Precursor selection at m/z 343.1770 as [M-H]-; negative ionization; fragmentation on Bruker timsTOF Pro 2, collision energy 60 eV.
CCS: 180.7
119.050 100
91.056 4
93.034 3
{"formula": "C18H24N4O3", "fragments": "119.050 C8H7O-; 91.056 C7H7-", "smiles": "CCn1cc(C2CN(C(=O)NC(C)c3cccc(O)c3)CCO2)cn1"}
